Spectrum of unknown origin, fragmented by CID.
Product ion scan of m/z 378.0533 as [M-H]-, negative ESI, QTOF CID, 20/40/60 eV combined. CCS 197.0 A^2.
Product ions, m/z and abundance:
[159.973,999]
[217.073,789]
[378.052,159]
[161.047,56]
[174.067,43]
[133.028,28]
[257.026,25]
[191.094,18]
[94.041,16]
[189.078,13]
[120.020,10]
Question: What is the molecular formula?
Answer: C16H15Cl2N5O2
Question: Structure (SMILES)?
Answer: Nc1nccnc1C(=O)N1CCCC1C(=O)Nc1cc(Cl)cc(Cl)c1
